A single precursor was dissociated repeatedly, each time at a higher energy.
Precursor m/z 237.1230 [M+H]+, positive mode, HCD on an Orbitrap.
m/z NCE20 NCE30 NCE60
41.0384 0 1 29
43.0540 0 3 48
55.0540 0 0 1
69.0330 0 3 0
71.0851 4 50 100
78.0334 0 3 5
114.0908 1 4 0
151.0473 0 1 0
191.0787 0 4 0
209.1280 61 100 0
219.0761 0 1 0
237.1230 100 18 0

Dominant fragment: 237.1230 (C12H17N2O3+) at low energy, 71.0851 (C5H11+) at high energy.
Formula: C12H16N2O3
Smiles: CC(C)(C)CNC(=O)c1ccc(C(=O)O)nc1
Name: 5-[(2,2-dimethylpropyl)carbamoyl]pyridine-2-carboxylic acid
